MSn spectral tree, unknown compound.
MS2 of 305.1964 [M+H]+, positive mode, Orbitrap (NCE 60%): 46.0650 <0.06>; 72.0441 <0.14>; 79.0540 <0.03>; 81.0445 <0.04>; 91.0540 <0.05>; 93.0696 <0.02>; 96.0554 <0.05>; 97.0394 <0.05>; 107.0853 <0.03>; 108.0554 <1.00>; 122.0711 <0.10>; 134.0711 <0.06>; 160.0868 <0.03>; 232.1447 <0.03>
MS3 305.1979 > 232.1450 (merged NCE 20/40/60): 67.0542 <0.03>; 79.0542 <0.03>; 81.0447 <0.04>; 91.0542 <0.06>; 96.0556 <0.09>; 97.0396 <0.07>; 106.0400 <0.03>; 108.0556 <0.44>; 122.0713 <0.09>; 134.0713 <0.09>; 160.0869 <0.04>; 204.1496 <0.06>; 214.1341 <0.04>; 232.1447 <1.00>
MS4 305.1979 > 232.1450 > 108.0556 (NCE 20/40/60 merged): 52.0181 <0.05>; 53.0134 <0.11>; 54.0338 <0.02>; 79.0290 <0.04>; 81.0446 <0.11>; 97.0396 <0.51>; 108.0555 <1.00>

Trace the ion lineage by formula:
C16H25N4O2+ -(C3H7NO)-> C13H18N3O+ -(C8H12O)-> C5H6N3+
Question: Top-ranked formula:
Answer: C16H24N4O2
Question: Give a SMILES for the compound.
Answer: CN(C)C(=O)C1CCC(C2CCN(c3ncccn3)CC2)O1
